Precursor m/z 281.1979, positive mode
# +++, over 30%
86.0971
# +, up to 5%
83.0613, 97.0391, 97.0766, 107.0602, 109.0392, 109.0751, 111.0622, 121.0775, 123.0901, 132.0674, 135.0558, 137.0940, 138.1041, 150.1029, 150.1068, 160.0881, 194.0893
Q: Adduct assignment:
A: [M+H]+
Q: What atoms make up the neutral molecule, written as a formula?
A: C14H24N4O2
Q: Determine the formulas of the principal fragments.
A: 160.0881 C9H10N3+, 86.0971 C5H12N+, 83.0613 C4H7N2+
Q: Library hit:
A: 2-(diethylamino)-N-[(2S,3S)-2-(1-methyl-1H-imidazol-2-yl)oxolan-3-yl]acetamide
Q: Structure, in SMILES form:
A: n1(C)ccnc1C1OCCC1NC(=O)CN(CC)CC
Q: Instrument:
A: Bruker timsTOF Pro 2
Q: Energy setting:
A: 60 eV
Q: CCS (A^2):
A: 166.4
